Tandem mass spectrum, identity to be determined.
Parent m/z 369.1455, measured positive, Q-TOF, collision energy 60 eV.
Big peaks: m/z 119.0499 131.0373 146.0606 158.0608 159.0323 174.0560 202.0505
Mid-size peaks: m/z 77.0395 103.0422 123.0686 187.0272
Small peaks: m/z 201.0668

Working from [M+H]+: M = 369.1455 - 1.0073 = 368.1382 Da.
Even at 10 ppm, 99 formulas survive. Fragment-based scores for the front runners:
C17H21FN2O6 -0.4 ppm, 100%
C13H20N8O3S +0.9 ppm, 100%
C20H20N2O5 +2.7 ppm, 100%
Fragment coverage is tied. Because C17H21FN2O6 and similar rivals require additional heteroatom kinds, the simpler C20H20N2O5 is chosen (+2.7 ppm; RDBE 12).
Interpretation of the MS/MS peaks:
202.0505 C11H8NO3+, loss of C9H13NO2
174.0560 C10H8NO2+, loss of C10H13NO3
159.0323 C9H5NO2+, loss of C11H16NO3
158.0608 C10H8NO+, loss of C10H13NO4
146.0606 C9H8NO+, loss of C11H13NO4
131.0373 C8H5NO+, loss of C12H16NO4
123.0686 C7H9NO+, loss of C13H12NO4
119.0499 C8H7O+, loss of C12H14N2O4
103.0422 C7H5N+, loss of C13H16NO5
The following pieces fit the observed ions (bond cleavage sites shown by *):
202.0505 *C(=O)c1cnc2cc(OC)ccc2c1O
174.0560 *c1cnc2cc(OC)ccc2c1O
159.0323 *Oc1ccc2c(O)c(*)cnc2c1
158.0608 *c1cnc2cc(OC)ccc2c1*
Identified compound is 7-methoxy-3-[2-(5-methylfuran-2-yl)morpholine-4-carbonyl]quinolin-4-ol; C20H20N2O5; COc1ccc2c(O)c(C(=O)N3CCOC(c4ccc(C)o4)C3)cnc2c1
